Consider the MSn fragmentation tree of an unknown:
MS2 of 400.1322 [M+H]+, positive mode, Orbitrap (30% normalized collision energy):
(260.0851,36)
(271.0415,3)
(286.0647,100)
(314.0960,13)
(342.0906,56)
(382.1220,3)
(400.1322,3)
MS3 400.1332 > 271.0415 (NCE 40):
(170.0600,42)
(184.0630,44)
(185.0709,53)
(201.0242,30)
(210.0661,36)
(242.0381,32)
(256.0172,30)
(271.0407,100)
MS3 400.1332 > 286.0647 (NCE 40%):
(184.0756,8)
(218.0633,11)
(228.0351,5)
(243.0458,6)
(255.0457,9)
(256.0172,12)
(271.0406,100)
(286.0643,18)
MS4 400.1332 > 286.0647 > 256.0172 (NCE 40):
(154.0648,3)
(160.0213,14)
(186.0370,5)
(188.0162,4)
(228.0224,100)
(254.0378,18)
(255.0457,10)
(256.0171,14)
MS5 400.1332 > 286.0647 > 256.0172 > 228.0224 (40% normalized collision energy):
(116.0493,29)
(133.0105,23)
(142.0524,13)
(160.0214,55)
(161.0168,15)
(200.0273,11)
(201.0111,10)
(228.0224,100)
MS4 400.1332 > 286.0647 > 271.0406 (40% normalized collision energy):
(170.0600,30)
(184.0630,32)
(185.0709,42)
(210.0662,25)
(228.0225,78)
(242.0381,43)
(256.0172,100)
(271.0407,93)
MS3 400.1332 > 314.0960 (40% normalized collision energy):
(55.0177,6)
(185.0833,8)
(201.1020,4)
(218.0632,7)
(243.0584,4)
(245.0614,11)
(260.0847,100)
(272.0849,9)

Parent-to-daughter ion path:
C20H22N3O4S+ -(C6H10O2)-> C14H12N3O2S+ -(C2H6)-> C12H6N3O2S+ -(CO)-> C11H6N3OS+
C20H22N3O4S+ -(C6H10O2)-> C14H12N3O2S+ -(CH3)-> C13H9N3O2S+
C20H22N3O4S+ -(C4H6O2)-> C16H16N3O2S+
1. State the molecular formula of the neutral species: C20H21N3O4S
2. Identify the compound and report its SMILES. COc1ccc2[nH]c(C)c(-c3csc(NC(=O)C4CC(=O)OC4(C)C)n3)c2c1
